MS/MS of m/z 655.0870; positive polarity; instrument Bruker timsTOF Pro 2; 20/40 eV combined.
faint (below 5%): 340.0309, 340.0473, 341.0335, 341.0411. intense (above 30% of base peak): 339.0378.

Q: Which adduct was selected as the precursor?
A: [2M+Na]+
Q: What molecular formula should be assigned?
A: C13H11F3N2O2S
